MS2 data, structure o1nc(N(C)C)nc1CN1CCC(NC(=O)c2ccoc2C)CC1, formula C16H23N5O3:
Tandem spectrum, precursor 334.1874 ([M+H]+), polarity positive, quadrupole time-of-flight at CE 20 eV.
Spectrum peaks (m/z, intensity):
<peaks>
picco 109.029: 5 [C6H5O2+]
picco 178.087: 21 [C10H12NO2+]
picco 221.129: 100 [C12H17N2O2+]
picco 334.188: 28 [C16H24N5O3+]
</peaks>
